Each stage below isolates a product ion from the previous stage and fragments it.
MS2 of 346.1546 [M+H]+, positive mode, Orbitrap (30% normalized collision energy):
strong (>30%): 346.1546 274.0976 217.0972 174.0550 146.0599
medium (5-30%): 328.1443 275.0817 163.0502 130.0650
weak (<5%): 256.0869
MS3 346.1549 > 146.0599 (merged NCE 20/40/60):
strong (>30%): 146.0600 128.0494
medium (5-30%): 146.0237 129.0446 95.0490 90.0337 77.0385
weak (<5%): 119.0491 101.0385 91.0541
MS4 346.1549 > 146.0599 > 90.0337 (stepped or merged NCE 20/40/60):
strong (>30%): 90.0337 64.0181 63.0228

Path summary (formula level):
C21H20N3O2+ -(C12H12N2O)-> C9H8NO+ -(C3H4O)-> C6H4N+
Q: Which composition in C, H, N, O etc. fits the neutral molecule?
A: C21H19N3O2
Q: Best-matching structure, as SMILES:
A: CCC1COC(c2ccccc2NC(=O)c2ccc3ccccc3n2)=N1
